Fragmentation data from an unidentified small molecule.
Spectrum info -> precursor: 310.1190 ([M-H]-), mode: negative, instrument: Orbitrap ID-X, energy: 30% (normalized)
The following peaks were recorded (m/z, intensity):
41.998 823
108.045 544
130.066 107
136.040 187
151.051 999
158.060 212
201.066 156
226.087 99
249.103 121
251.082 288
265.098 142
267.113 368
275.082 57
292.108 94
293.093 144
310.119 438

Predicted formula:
C17H17N3O3
Which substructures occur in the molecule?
amide; benzene ring; pyridine
Propose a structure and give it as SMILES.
Cc1cc(C(=O)N2Cc3ccccc3CC2C(N)=O)cc(=O)[nH]1
